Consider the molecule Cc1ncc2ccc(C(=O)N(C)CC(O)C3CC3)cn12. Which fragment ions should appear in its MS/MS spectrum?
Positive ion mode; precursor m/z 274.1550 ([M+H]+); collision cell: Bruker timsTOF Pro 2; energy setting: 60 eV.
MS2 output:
161.072:3 134.084:4 132.069:73 131.061:100 121.077:4 119.061:3 119.038:13 108.045:2 106.066:10 104.050:25 94.066:6 92.050:32 91.043:12 80.051:3 79.055:4 77.039:10
CCS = 169.0
